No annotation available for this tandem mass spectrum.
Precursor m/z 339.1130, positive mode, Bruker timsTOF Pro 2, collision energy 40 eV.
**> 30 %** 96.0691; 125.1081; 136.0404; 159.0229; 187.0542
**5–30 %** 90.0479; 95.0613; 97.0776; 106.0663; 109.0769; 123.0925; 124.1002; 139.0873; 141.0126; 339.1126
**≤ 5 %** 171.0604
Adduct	[M+H]+
Formula	C14H18N4O4S
Smiles	CCn1nc(C)c(S(=O)(=O)NCc2cccc([N+](=O)[O-])c2)c1C
